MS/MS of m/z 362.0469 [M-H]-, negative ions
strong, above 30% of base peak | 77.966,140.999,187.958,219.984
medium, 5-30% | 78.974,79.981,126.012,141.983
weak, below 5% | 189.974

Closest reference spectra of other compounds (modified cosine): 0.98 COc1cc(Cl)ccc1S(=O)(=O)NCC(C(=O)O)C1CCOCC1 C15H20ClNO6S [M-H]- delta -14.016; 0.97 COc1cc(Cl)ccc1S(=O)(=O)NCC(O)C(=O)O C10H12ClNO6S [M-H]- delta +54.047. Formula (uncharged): C14H18ClNO6S. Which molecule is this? 4-[(4-chloro-2-methoxybenzenesulfonamido)methyl]oxane-4-carboxylic acid. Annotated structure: COc1cc(Cl)ccc1S(=O)(=O)NCC1(C(=O)O)CCOCC1. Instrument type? Bruker timsTOF Pro 2. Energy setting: 60 eV. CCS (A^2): 176.0.
